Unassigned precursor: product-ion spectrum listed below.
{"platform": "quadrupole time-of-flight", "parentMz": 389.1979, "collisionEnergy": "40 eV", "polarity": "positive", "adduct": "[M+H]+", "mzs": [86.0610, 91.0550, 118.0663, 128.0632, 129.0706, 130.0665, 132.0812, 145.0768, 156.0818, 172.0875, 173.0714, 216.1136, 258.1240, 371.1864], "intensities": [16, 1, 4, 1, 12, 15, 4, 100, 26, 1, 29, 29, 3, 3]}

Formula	C23H24N4O2
Smiles	Cn1nc(CC(=O)N2CCOCC2Cc2c[nH]c3ccccc23)c2ccccc21
